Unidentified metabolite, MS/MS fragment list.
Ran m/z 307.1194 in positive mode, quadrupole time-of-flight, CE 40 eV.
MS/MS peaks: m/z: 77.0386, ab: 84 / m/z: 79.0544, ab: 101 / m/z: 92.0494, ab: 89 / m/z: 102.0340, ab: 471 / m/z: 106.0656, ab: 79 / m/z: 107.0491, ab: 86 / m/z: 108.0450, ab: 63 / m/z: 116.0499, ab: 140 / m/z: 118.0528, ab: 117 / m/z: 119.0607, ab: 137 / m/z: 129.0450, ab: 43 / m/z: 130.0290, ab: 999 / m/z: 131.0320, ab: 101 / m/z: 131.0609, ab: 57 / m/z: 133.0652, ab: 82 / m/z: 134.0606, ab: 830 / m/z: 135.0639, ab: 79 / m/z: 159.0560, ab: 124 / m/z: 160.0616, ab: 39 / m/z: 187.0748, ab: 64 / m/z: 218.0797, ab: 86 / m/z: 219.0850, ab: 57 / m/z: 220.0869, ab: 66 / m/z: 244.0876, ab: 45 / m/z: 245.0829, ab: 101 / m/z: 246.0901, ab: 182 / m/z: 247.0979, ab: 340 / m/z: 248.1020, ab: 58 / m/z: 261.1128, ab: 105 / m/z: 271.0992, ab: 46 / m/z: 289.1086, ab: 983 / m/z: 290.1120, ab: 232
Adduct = [M+H]+
Formula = C17H14N4O2
Smiles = Cc1ccc(-c2n[nH]c(NC(=O)c3cccc(C#N)c3)c2C)o1
